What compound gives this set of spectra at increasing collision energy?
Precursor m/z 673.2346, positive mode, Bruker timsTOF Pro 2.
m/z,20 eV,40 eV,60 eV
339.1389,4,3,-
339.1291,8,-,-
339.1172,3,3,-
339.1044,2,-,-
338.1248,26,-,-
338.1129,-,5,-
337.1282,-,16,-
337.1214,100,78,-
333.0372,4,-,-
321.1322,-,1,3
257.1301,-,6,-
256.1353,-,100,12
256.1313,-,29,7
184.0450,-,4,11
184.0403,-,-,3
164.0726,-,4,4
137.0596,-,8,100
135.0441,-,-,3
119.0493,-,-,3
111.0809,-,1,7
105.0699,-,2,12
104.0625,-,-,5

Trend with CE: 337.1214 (C16H21N2O4S+) dominant early, 137.0596 (C8H9O2+) dominant late.
- Give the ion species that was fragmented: [2M+H]+
- Major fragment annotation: 337.1214 C16H21N2O4S+; 137.0596 C8H9O2+; 105.0699 C8H9+
- Chemical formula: C16H20N2O4S
- Putative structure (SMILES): Cc1oc(C)c(C(=O)NCc2ccc(CS(N)(=O)=O)cc2)c1C
